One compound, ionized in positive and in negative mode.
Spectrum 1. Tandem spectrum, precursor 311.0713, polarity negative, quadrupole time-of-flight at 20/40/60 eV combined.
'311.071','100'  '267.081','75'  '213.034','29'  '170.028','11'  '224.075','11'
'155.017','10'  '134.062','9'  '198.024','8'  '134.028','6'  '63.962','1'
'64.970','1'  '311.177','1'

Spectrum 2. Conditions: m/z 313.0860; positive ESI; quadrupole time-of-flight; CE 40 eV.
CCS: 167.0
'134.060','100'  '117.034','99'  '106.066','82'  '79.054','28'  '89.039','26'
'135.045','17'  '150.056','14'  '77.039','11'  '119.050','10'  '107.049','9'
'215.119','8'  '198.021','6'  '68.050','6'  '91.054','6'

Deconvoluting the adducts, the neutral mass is 312.0786 from 311.0713 as [M-H]-; 312.0787 from 313.0860 as [M+H]+.
1. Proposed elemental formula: C13H16N2O5S
2. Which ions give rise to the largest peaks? from the [M-H]- precursor, 267.081 C12H15N2O3S-; 224.075 C11H14NO2S-; 213.034 C8H9N2O3S-; 170.028 C7H8NO2S-; 155.017 C7H7O2S-
3. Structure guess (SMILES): Cc1ccc(S(=O)(=O)N2CCC(C(=O)O)C2)cc1C(N)=O
4. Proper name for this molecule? 1-(3-carbamoyl-4-methylbenzenesulfonyl)pyrrolidine-3-carboxylic acid
